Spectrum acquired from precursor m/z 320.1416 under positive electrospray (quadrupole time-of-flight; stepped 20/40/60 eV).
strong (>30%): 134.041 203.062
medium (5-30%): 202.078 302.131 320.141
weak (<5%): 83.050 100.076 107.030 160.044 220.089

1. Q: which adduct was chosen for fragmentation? [M+H]+
2. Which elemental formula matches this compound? C16H18FN3O3
3. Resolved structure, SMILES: Cn1nc(C(=O)NC2CCOCC2O)cc1-c1ccc(F)cc1
